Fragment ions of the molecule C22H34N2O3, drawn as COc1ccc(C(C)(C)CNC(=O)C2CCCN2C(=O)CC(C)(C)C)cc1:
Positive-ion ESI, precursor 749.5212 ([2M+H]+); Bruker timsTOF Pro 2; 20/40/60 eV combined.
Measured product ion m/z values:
168.140,532 C10H18NO+
196.137,296
256.096,50 C15H14NO3+
278.191,161
375.264,999 C22H35N2O3+
